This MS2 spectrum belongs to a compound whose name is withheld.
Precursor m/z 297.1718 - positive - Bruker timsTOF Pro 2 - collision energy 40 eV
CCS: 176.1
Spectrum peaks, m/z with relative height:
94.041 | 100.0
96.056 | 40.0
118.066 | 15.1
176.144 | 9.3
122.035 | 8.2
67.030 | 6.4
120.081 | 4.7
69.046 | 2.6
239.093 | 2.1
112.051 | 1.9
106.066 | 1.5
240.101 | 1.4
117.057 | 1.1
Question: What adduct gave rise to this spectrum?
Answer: [M+H]+
Question: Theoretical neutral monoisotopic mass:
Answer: 296.1637
Question: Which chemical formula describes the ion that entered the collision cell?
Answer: C17H21N4O+
Question: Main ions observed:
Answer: 118.066 C8H8N+, 96.056 C4H6N3+, 94.041 C4H4N3+
Question: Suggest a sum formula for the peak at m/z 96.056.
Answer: C4H6N3+
Question: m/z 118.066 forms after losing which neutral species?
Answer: C9H13N3O
Question: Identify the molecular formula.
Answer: C17H20N4O
Question: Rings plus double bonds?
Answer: 10
Question: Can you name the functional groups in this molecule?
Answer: amide, aniline nitrogen, benzene ring
Question: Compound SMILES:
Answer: CC(C)(C)C1CN(C(=O)c2nccnc2N)c2ccccc21
